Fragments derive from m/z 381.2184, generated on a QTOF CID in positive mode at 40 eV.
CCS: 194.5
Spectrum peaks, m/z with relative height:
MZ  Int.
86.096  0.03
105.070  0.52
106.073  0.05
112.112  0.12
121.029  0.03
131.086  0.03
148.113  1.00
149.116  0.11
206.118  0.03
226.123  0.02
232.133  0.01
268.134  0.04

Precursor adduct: [M+H]+. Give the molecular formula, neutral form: C23H28N2O3. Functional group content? amide, benzene ring, piperidine. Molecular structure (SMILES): C1CCCCN1C(=O)c1ccccc1OC(C)C(=O)NCCc1ccccc1.
